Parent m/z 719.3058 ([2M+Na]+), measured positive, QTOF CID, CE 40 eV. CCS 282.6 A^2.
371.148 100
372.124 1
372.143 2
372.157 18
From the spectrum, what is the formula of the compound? C20H20N4O2
